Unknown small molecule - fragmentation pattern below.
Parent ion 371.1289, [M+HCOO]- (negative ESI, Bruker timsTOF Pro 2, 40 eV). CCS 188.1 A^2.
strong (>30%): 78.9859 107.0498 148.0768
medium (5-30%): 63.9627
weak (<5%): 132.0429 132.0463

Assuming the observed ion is [M+HCOO]-, M is 371.1289 - 44.9982 = 326.1307 Da.
Taking C15H22N2O4S from the 54 candidates at 10 ppm (+2.1 ppm error, RDBE 6).
Going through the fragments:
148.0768 C9H10NO-, loss of C7H13NO5S
132.0463 C8H6NO-, loss of C8H17NO5S
107.0498 C7H7O-, loss of C9H16N2O5S
78.9859 CH3O2S-, loss of C15H20N2O4
63.9627 O2S-, loss of C16H23N2O4
Interpreted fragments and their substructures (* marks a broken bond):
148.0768 *NC1COc2ccc(C)cc21
132.0463 *NC1COc2ccc(*)cc21
107.0498 *Oc1ccc(C)cc1*
78.9859 *S(C)(=O)=O
With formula C15H22N2O4S, the structure that explains the spectrum is Cc1ccc2c(c1)C(NC(=O)NCC(C)(C)S(C)(=O)=O)CO2.
